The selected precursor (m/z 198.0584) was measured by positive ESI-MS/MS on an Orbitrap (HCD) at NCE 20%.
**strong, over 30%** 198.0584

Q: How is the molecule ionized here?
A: [M+H]+
Q: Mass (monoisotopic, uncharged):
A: 197.0510
Q: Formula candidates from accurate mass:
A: C9H11NO2S (+0.4 ppm), C7H5F2N5 (-0.9 ppm), C4H12ClN5S (+4.7 ppm)
Q: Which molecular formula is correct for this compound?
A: C9H11NO2S
